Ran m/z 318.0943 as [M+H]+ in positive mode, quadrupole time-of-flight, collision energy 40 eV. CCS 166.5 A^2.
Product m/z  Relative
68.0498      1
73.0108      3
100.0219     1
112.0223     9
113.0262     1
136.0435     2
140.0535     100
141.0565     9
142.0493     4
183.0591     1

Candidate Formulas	C12H19N3O3S2 (+0.8 ppm), C11H15N3O8 (+3.5 ppm), C14H20ClNO3S (+5.6 ppm); 58 CHNOPSFCl formulas within 10 ppm
Formula	C12H19N3O3S2
Fragments	140.0535 C7H10NS+; 112.0223 C5H6NS+; 73.0108 C3H5S+
Smiles	CCC(NC(=O)N1CCS(=O)(=O)CC1)c1nc(C)cs1
